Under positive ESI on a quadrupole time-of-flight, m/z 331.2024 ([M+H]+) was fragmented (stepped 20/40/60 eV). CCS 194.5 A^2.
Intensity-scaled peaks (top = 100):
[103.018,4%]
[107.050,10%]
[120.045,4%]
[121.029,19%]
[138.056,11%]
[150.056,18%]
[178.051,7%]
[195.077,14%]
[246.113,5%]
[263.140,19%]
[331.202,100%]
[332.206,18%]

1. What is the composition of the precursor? C19H27N2O3+
2. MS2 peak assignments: 263.140 C14H19N2O3+, 246.113 C14H16NO3+, 195.077 C9H11N2O3+, 178.051 C9H8NO3+, 150.056 C8H8NO2+, 138.056 C7H8NO2+, 121.029 C7H5O2+, 107.050 C7H7O+
3. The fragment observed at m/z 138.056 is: C7H8NO2+
4. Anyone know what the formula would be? C19H26N2O3
5. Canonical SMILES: C1CCCC1NC(=O)c1ccc(OCC(=O)NC2CCCC2)cc1
6. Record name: N-cyclopentyl-4-[(cyclopentylcarbamoyl)methoxy]benzamide
